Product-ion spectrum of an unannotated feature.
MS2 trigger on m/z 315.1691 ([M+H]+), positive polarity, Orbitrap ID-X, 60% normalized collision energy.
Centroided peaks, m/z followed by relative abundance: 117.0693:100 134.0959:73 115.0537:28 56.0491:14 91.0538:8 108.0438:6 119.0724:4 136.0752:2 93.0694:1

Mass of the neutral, [M+H]+ basis: 315.1691 - 1.0073 = 314.1618 Da
The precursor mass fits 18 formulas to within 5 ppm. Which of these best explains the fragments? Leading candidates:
C12H23N6O2P -0.6 ppm, 100%
C11H19FN8O2 +1.0 ppm, 100%
C18H22N2O3 -3.9 ppm, 100%
C16H21F3N2O +3.9 ppm, 100%
C14H18N8O +4.7 ppm, 100%
Spectrum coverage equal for C18H22N2O3 and C14H18N8O. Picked C18H22N2O3, -3.9 ppm, RDBE 9.
Reading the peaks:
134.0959 C9H12N+, loss of C9H11NO3
117.0693 C9H9+, loss of C9H14N2O3
115.0537 C9H7+, loss of C9H16N2O3
91.0538 C7H7+, loss of C11H16N2O3
56.0491 C3H6N+, loss of C15H17NO3
Annotated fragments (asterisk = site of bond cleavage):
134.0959 *NCC(*)(C)c1ccccc1
117.0693 *CC(*)(C)c1ccccc1
115.0537 *CC(*)(C)c1ccccc1
Candidate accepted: CCOc1ccc(NC(=O)NCC(C)(O)c2ccccc2)cc1, C18H22N2O3.
